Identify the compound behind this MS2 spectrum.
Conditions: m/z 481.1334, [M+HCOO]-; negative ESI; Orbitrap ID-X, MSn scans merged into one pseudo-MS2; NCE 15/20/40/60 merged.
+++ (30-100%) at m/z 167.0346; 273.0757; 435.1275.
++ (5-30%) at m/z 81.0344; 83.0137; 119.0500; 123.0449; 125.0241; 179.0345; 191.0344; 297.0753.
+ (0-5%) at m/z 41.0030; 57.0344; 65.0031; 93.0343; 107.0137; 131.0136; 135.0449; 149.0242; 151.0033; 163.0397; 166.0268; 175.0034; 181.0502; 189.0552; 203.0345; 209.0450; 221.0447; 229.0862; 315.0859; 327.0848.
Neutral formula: C21H24O10
How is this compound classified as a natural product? Shikimates and Phenylpropanoids > Flavonoids
Putative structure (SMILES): O=C(CCc1ccc(O)cc1)c1c(O)cc(OC2OC(CO)C(O)C(O)C2O)cc1O
Putative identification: Trilobatin
Occurrence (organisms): Lithocarpus polystachyus, Lithocarpus litseifolius, Lithocarpus pachyphyllus, among others
